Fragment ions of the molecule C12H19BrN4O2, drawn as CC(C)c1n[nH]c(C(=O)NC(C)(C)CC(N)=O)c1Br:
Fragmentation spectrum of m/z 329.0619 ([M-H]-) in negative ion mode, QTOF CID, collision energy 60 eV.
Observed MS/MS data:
Intense [> 30 %]: 78.919. Moderate [5–30 %]: 117.929	186.987.
CCS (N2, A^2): 180.4
